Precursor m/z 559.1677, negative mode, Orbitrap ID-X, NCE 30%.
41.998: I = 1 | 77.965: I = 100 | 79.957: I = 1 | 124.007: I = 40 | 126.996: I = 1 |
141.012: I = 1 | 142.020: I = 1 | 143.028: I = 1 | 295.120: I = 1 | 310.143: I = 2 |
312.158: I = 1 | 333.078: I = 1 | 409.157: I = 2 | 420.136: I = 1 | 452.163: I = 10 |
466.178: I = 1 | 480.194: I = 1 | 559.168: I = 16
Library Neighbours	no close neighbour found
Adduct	[M-H]-
Neutral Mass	560.1763
Candidate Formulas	C34H25FN2O5 (+0.4 ppm), C26H32N4O6S2 (-2.4 ppm), C27H23ClF2N10 (-2.5 ppm); 332 CHNOPSFCl formulas within 5 ppm
Formula	C26H32N4O6S2
Precursor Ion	C26H31N4O6S2-
Smiles	C(C)NS(=O)(=O)NC(=O)c1csc(CN(CCCc2ccccc2)C(=O)c2cc(OC)c(C)c(OC)c2)n1
